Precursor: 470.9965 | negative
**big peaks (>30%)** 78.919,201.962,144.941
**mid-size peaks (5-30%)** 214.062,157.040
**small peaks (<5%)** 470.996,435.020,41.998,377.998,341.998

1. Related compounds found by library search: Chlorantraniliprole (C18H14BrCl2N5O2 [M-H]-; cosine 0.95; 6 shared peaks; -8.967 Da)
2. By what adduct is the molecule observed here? [M-H]-
3. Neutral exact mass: 472.0050
4. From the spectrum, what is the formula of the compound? C19H14BrClN6O2
5. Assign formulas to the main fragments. 214.062 C11H8N3O2-; 144.941 C3H2BrN2-; 78.919 Br-
6. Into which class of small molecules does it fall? Benzene and substituted derivatives / Anilides
7. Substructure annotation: amide; nitrile; benzene ring; pyridine; pyrazole; aryl chloride; aryl bromide
8. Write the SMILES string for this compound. CNC(=O)c1cc(C#N)cc(C)c1NC(=O)c1cc(Br)nn1-c1ncccc1Cl
9. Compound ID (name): Cyantraniliprole
10. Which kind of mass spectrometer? Orbitrap ID-X, MSn scans merged into one pseudo-MS2
11. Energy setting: stepped or merged NCE 15/20/40/60
